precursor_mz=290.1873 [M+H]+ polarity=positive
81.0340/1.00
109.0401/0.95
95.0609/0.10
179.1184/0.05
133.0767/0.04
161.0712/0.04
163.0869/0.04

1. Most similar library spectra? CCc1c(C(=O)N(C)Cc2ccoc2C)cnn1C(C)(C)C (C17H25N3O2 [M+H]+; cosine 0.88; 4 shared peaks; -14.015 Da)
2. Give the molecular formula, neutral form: C16H23N3O2
3. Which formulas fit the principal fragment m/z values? 179.1184 C10H15N2O+; 161.0712 C9H9N2O+; 133.0767 C8H9N2+; 109.0401 C5H5N2O+; 81.0340 C5H5O+
4. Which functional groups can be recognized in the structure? amide, furan, pyrazole
5. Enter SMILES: CCC(CC)n1nc(C(=O)N(C)Cc2ccoc2)cc1C
6. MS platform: Bruker timsTOF Pro 2
7. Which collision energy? 40 eV
